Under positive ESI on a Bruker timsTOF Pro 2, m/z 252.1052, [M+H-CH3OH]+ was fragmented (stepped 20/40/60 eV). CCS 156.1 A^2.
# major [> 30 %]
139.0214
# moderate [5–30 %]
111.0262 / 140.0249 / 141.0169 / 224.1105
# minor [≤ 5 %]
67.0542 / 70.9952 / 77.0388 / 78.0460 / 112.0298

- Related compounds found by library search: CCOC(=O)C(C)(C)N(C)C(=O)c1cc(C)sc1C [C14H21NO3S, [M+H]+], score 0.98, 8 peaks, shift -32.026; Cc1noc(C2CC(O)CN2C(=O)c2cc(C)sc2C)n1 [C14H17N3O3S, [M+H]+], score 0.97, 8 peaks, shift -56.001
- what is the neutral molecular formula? C14H21NO3S
- Give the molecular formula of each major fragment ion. 224.1105 C12H18NOS+; 139.0214 C7H7OS+; 111.0262 C6H7S+; 78.0460 C6H6+; 77.0388 C6H5+
- How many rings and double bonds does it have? 5
- Structure, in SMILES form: COC(=O)C(NC(=O)c1cc(C)sc1C)C(C)(C)C
